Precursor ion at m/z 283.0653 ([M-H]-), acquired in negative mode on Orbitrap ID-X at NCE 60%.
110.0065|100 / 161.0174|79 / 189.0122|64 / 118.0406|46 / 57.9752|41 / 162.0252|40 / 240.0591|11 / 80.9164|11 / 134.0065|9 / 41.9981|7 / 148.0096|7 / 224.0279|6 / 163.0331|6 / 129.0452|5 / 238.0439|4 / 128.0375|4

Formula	C14H12N4OS
Fragments	240.0591 C13H10N3S-, 224.0279 C12H6N3S-, 189.0122 C9H5N2OS-, 163.0331 C8H7N2S-, 162.0252 C8H6N2S-, 161.0174 C8H5N2S-, 110.0065 C5H4NS-, 41.9981 CNO-
Rdbe	11
Smiles	Cc1ccc2[nH]c(N)nc(=O)c2c1Sc1ccncc1
Name	Nolatrexed
